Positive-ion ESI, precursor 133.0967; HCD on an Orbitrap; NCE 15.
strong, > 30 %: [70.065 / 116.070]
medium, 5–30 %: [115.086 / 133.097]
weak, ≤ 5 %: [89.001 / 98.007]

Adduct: [M+H]+
Neutral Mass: 132.0899
Candidate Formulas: C5H12N2O2 (-3.4 ppm)
Formula: C5H12N2O2
Rdbe: 1
Np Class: Amino acids and Peptides / Small peptides / Aminoacids
Groups: carboxylic acid, primary amine
Name: L-ornithine
Smiles: NCCCC(N)C(=O)O
